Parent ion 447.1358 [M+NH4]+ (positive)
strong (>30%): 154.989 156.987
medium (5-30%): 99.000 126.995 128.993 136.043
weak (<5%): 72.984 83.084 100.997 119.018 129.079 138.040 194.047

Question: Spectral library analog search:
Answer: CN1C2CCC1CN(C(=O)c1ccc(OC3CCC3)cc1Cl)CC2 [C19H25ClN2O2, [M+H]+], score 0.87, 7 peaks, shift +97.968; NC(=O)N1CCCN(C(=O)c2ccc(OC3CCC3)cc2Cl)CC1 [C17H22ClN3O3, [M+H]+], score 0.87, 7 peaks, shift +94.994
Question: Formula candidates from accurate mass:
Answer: C17H18ClF2N5O4 (+1.0 ppm), C19H24ClNO6S (+1.6 ppm), C11H22ClFN9O2PS (-1.8 ppm), C10H25Cl2N5O9 (-2.2 ppm), C15H23ClF6NO2P (-9.2 ppm); 245 CHNOPSFCl formulas within 10 ppm
Question: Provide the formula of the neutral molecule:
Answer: C19H24ClNO6S
Question: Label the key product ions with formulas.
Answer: 194.047 C6H12NO4S+, 154.989 C7H4ClO2+, 136.043 C4H10NO2S+, 126.995 C6H4ClO+, 99.000 C5H4Cl+
Question: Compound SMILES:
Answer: O=C(OCC(=O)N(C1CCCCC1)C1CCS(=O)(=O)C1)c1cc(Cl)ccc1O
Question: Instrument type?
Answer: Bruker timsTOF Pro 2
Question: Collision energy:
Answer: 60 eV
Question: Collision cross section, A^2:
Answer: 205.8
